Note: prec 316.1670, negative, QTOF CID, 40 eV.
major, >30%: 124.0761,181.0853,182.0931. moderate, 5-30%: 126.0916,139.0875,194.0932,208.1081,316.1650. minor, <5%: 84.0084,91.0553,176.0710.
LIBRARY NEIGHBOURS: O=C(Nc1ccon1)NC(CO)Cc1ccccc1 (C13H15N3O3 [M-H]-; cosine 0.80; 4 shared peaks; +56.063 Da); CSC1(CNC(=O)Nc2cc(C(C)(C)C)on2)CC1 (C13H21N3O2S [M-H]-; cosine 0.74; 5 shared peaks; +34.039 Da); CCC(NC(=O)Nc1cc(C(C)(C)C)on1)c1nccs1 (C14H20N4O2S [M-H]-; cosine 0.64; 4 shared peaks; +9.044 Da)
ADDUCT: [M-H]-
CANDIDATE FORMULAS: C17H23N3O3 (+1.1 ppm), C12H26F3N3OS (-1.9 ppm), C11H24N7O2P (+4.3 ppm), C15H22F3N3O (+8.8 ppm), C14H27N3O3S (-9.6 ppm); 22 CHNOPSFCl formulas within 10 ppm
FORMULA: C17H23N3O3
GROUPS: alcohol, urea, benzene ring
SMILES: o1nc(NC(=O)NC(CO)Cc2ccccc2)cc1C(C)(C)C
